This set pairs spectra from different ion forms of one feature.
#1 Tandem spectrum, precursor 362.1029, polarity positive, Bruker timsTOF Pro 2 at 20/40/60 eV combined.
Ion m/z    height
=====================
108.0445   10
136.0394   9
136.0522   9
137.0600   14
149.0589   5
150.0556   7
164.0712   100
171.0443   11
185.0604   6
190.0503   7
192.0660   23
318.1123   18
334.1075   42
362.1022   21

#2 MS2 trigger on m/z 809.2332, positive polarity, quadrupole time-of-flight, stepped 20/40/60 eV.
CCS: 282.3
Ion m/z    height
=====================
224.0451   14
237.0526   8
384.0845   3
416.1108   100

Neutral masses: 393.1218 from 362.1029 as [M+H-CH3OH]+, 393.1220 from 809.2332 as [2M+Na]+.
{"formula": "C22H19NO6", "fragments": "from the [M+H-CH3OH]+ precursor, 334.1075 C20H16NO4+; 318.1123 C20H16NO3+; 192.0660 C10H10NO3+; 164.0712 C9H10NO2+; 137.0600 C8H9O2+", "smiles": "COC(=O)c1ccc2ccccc2c1OCC(=O)Nc1ccc2c(c1)OCCO2", "name": "methyl 1-{[(2,3-dihydro-1,4-benzodioxin-6-yl)carbamoyl]methoxy}naphthalene-2-carboxylate"}
